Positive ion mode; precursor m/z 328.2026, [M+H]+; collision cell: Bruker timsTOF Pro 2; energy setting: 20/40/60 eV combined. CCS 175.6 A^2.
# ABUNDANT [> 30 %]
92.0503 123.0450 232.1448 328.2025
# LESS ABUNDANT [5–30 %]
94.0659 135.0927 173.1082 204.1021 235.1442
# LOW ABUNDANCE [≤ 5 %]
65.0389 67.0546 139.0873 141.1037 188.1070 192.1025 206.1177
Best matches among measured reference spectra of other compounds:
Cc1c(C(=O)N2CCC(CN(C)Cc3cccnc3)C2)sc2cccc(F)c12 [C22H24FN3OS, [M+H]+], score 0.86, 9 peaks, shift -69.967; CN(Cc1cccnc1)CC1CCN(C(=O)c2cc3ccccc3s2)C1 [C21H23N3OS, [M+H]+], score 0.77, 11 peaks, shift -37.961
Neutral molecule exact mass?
327.1947
Which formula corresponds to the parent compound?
C19H25N3O2
Give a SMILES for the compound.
Cc1cc(C)oc1C(=O)N1CCC(CN(C)Cc2cccnc2)C1
